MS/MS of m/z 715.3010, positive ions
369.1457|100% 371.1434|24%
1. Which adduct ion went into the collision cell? [2M+Na]+
2. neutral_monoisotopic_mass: 346.1560
3. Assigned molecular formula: C18H23ClN4O
4. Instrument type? Bruker timsTOF Pro 2
5. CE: 40 eV
6. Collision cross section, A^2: 248.8
